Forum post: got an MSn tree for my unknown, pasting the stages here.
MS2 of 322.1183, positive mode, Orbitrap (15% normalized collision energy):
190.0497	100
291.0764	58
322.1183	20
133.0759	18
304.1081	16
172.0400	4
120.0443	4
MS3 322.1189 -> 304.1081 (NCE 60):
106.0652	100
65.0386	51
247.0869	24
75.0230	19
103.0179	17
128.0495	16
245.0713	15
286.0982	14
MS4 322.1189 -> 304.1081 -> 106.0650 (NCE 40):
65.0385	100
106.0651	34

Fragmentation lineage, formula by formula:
C18H16N3O3+ -(H2O)-> C18H14N3O2+ -(C11H6N2O2)-> C7H8N+
{"adduct": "[M+H]+", "formula": "C18H15N3O3", "smiles": "CNC(=O)c1cccc(NC(=O)c2cc3ccccc3[nH]c2=O)c1"}
